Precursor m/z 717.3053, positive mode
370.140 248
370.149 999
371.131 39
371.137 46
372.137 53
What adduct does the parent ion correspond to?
[2M+Na]+
Monoisotopic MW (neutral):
347.1594
Neutral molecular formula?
C16H21N5O4
Identify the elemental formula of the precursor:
C32H42N10NaO8+
Which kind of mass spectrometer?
Bruker timsTOF Pro 2
Energy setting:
stepped 20/40/60 eV
Collision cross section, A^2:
252.3
